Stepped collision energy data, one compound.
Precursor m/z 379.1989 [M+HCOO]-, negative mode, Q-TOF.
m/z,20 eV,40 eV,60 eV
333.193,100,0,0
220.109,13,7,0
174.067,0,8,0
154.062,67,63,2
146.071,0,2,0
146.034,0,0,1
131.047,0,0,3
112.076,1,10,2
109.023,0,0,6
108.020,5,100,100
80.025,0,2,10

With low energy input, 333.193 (C17H25N4O3-) is the prominent product ion; with high energy input, 108.020 (C4H2N3O-) is.
Main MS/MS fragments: 333.193 C17H25N4O3-, 220.109 C11H14N3O2-, 154.062 C6H8N3O2-, 112.076 C6H10NO-, 108.020 C4H2N3O-, 80.025 C3H2N3-. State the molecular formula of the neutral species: C17H26N4O3. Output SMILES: CCOC(=O)c1ncn(C2CCN(C(=O)C3CC3CC)CC2)c1N.
